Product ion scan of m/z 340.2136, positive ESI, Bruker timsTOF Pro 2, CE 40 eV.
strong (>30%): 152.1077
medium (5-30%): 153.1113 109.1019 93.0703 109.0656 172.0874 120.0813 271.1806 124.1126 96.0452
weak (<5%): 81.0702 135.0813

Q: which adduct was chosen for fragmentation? [M+H]+
Formula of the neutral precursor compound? C19H25N5O
Annotated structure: O=C(CC1CC2CCC(C1)N2)NCc1ccc(Cn2cncn2)cc1
